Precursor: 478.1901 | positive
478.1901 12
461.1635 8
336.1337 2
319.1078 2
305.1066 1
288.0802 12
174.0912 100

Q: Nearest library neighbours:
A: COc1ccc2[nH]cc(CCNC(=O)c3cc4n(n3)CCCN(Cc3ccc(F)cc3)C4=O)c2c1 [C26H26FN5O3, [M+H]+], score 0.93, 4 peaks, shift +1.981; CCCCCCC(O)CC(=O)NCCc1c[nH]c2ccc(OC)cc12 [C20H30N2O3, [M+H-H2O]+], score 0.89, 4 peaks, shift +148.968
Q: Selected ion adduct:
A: [M+H]+
Q: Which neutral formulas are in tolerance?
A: C25H27N5O3S (-1.3 ppm), C14H29F6N5O4S (-3.4 ppm), C17H28FN7O6S (+4.7 ppm); 118 CHNOPSFCl formulas within 5 ppm
Q: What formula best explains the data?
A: C25H27N5O3S
Q: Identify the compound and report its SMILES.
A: COc1ccc2[nH]cc(CCNC(=O)c3cccc(NC(=O)c4nnc(CC(C)C)s4)c3)c2c1
Q: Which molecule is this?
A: N-(3-{[2-(5-METHOXY-1H-INDOL-3-YL)ETHYL]CARBAMOYL}PHENYL)-5-(2-METHYLPROPYL)-1,3,4-THIADIAZOLE-2-CARBOXAMIDE
Q: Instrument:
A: Orbitrap ID-X
Q: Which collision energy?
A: NCE 20
